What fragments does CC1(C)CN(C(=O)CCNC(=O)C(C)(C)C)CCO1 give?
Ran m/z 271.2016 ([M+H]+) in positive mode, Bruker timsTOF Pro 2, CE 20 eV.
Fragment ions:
pic 114.092 / 51 "C6H12NO+"; pic 116.107 / 404 "C6H14NO+"; pic 152.107 / 25 "C9H14NO+"; pic 156.102 / 999 "C8H14NO2+"; pic 170.118 / 314 "C9H16NO2+"; pic 253.191 / 25 "C14H25N2O2+"; pic 271.202 / 509 "C14H27N2O3+"
CCS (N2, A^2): 167.6
